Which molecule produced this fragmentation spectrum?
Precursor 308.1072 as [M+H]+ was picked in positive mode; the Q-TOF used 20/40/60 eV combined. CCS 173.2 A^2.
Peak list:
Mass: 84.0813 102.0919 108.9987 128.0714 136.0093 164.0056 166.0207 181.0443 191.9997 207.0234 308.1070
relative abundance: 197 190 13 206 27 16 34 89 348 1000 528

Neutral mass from [M+H]+: 308.1072 - 1.0073 = 307.0999 Da.
The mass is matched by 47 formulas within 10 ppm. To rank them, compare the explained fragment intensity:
C14H17N3O3S +2.8 ppm, 100%
C8H18N7O2PS +6.2 ppm, 100%
C13H19ClFNO4 +4.1 ppm, 99%
Tied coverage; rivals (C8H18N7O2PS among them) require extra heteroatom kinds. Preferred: C14H17N3O3S, +2.8 ppm, RDBE 8.
Assign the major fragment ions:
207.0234 C9H7N2O2S+, loss of C5H11NO
191.9997 C8H4N2O2S+, loss of C6H14NO
128.0714 C6H10NO2+, loss of C8H8N2OS
102.0919 C5H12NO+, loss of C9H6N2O2S
84.0813 C5H10N+, loss of C9H8N2O3S; tetrahydropyridinium (piperidine type)
Cleavage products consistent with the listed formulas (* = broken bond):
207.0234 *C(=O)Nc1nc2c(OC)cccc2s1
191.9997 *Oc1cccc2sc(NC(*)=O)nc12
128.0714 *C(=O)N1CCC(O)CC1
102.0919 *N1CCC(O)CC1
Output: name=4-hydroxy-N-(4-methoxy-1,3-benzothiazol-2-yl)piperidine-1-carboxamide; formula=C14H17N3O3S; smiles=COc1cccc2sc(NC(=O)N3CCC(O)CC3)nc12
